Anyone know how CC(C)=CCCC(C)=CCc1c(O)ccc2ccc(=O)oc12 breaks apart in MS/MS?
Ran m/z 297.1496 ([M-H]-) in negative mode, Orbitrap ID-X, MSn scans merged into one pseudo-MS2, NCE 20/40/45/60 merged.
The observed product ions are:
low: 146.037, 227.071
mid: 145.029, 173.024, 174.032, 213.055
high: 297.148
